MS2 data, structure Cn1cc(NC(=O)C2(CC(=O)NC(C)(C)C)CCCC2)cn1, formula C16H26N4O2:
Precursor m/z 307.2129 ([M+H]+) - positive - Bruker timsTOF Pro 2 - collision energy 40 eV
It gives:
83.0861 : 28% C6H11+, 84.0814 : 34% C5H10N+, 96.0564 : 22% C4H6N3+, 124.0508 : 25% C5H6N3O+, 126.0920 : 100% C7H12NO+, 154.0871 : 18% C8H12NO2+, 164.1186 : 19% C9H14N3+, 234.1246 : 34% C12H16N3O2+
Collision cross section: 184.4
